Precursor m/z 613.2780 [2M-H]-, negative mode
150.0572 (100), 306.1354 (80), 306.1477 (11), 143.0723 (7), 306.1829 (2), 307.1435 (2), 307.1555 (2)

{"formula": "C16H21NO5", "fragments": "306.1354 C16H20NO5-, 150.0572 C8H8NO2-, 143.0723 C7H11O3-", "smiles": "COc1ccccc1C(=O)NCC(C(=O)O)C1CCOCC1", "instrument": "Bruker timsTOF Pro 2", "collision_energy": "60 eV", "ccs": "243.1"}
